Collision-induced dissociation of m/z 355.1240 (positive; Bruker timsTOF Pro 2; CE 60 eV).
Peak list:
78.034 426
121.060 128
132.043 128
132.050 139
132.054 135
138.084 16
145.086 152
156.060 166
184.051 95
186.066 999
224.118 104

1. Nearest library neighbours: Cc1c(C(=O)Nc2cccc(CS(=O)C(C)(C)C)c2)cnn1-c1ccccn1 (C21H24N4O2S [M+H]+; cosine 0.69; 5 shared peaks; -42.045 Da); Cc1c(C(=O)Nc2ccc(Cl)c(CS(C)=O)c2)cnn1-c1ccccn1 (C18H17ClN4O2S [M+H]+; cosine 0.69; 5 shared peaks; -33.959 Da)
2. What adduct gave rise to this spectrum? [M+H]+
3. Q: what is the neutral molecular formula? C18H18N4O2S
4. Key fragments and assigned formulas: 186.066 C10H8N3O+; 184.051 C10H6N3O+; 132.043 C8H6NO+; 78.034 C5H4N+
5. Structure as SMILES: Cc1c(C(=O)Nc2cccc(CS(C)=O)c2)cnn1-c1ccccn1
